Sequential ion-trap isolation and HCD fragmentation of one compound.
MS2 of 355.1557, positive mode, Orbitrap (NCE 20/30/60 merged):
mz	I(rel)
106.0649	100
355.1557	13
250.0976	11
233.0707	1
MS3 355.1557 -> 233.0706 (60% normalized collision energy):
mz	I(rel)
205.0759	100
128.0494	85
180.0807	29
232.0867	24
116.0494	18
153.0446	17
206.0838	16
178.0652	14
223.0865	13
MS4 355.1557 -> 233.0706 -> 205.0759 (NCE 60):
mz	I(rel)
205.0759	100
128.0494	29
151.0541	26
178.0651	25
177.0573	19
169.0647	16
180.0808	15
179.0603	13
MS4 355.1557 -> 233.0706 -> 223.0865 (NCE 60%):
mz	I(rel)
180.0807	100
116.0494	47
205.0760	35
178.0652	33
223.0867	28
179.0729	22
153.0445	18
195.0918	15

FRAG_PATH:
C22H19N4O+ -(C7H10N2)-> C15H9N2O+ -(CO)-> C14H9N2+
ADDUCT	[M+H]+
FORMULA	C22H18N4O
SMILES	O=C(NCCc1ccncc1)c1cc(-c2ccccn2)nc2ccccc12
